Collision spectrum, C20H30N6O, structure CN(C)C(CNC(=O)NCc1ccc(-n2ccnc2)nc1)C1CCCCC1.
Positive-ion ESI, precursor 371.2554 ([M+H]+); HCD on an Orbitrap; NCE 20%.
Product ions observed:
#m/z	Abund	Ion
171.186	1000	C10H23N2+
371.255	677	C20H31N6O+
201.077	496	C10H9N4O+
326.197	355	C18H24N5O+
154.159	243	C10H20N+
197.165	134	C11H21N2O+
224.176	67	C12H22N3O+
126.127	51	C8H16N+
175.098	46	C9H11N4+
58.065	44	C3H8N+
